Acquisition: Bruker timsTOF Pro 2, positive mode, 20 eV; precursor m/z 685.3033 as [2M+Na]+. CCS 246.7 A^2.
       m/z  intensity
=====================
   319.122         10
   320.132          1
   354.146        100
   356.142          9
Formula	C14H25N3O4S
Fragments	354.146 C14H25N3NaO4S+
